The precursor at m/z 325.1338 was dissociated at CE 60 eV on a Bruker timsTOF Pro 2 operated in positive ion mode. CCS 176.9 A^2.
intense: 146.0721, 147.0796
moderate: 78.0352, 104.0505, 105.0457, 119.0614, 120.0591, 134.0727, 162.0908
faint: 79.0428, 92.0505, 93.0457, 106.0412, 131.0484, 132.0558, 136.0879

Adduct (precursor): [M+H]+
What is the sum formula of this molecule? C14H20N4O3S
Predicted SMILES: Cc1nn(C)c2ncc(S(=O)(=O)N3CCOCC3(C)C)cc12
What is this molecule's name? 4-({1,3-dimethyl-1H-pyrazolo[3,4-b]pyridin-5-yl}sulfonyl)-3,3-dimethylmorpholine
